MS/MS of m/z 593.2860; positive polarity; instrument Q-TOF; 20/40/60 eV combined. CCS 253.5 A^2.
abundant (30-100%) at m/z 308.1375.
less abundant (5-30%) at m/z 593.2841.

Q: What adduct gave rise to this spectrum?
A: [2M+Na]+
Q: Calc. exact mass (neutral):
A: 285.1477
Q: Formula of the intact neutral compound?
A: C16H19N3O2
